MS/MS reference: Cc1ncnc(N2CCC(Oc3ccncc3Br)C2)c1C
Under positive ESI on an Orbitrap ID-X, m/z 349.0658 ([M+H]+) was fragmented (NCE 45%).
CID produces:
{"mass_to_charge": [70.065, 107.060, 136.087, 148.087, 159.092, 161.094, 173.955, 176.118, 349.067],
 "RelativeIntensity": [4, 2, 61, 14, 3, 2, 5, 100, 4],
 "annotation": ["C4H8N+", "C6H7N2+", "C7H10N3+", "C8H10N3+", "C10H11N2+", "C9H11N3+", "C5H5BrNO+", "C10H14N3+", "C15H18BrN4O+"]}
